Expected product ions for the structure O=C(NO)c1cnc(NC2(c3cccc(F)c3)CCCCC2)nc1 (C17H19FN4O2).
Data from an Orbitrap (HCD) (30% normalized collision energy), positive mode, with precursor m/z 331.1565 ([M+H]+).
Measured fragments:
81.0699 / 6
109.0449 / 19
110.0350 / 3
137.0460 / 7
155.0564 / 100
177.1077 / 23
